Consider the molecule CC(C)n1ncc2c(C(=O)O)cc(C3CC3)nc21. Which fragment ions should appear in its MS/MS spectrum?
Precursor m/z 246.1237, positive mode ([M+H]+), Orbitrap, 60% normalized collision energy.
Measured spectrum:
77.038 44
79.054 41
91.054 60
95.049 67
103.054 32
105.044 35
120.080 57
131.060 35
148.075 58
158.071 39
204.076 100
